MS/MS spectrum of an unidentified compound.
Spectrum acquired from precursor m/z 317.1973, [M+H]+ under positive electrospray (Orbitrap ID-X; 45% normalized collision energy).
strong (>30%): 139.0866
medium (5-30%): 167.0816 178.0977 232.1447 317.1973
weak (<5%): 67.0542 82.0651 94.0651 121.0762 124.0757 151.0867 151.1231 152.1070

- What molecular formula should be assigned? C17H24N4O2
- Output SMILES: CN(C)c1ccnc(C(=O)N2CCC(N3CCCC3=O)CC2)c1
